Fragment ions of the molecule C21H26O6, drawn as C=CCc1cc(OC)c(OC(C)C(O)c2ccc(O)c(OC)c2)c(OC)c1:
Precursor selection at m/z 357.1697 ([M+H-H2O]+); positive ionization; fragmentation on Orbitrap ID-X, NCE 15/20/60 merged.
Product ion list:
strong (>30%): 193.0861
medium (5-30%): 79.0540, 103.0540, 105.0697, 118.0412, 133.0648
weak (<5%): 91.0541, 107.0490, 120.0570, 121.0647, 124.0518, 134.0727, 135.0441, 150.0677, 163.0754, 165.0912
